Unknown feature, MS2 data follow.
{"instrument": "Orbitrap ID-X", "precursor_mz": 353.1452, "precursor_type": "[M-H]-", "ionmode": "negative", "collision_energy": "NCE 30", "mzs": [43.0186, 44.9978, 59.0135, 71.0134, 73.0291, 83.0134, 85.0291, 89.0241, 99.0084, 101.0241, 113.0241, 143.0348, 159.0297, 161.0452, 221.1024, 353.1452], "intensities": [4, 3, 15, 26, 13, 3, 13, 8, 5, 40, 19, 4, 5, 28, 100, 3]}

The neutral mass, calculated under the [M-H]- assumption, is 353.1452 + 1.0073 = 354.1525 Da.
My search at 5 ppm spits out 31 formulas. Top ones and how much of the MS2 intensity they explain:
C14H26O10 -0.3 ppm, 100%
C13H21F3N4O4 +2.8 ppm, 100%
C11H18N10O4 +3.5 ppm, 100%
C15H27FO6S +3.5 ppm, 100%
C15H22N4O6 -4.1 ppm, 100%
Parsimony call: C14H26O10 (-0.3 ppm, RDBE 2) beats C11H18N10O4, which covers the fragments equally but needs more heteroatom kinds.
Candidate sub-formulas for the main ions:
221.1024 C9H17O6-, loss of an anhydropentose (C5H8O4)
161.0452 C6H9O5-, loss of C8H16O5
113.0241 C5H5O3-, loss of C9H20O7; hexuronic-acid or hexose ring fragment
101.0241 C4H5O3-, loss of C10H20O7
89.0241 C3H5O3-, loss of C11H20O7
85.0291 C4H5O2-, loss of C10H20O8
73.0291 C3H5O2-, loss of C11H20O8
71.0134 C3H3O2-, loss of C11H22O8
59.0135 C2H3O2-, loss of C12H22O8; acetate or sugar cross-ring ion
Fragmentation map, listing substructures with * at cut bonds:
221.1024 *OC1C(OCCC)OC(CO)C(O)C1O
85.0291 *OC(*)OCCC
Compound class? Organic oxygen compounds > Organooxygen compounds > Carbohydrates and carbohydrate conjugates
Record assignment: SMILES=CCCOC1OC(CO)C(O)C(O)C1OC1OCC(O)C(O)C1O; formula=C14H26O10
